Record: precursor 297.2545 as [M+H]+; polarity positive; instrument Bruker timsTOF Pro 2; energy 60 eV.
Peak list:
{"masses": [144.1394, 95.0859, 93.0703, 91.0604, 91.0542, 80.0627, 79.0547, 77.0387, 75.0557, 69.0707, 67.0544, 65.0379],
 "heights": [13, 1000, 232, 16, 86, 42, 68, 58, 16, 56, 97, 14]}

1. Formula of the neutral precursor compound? C17H32N2O2
2. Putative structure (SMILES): CN(C(=O)NCC1CCCCCC1)C1CCC(CO)CC1
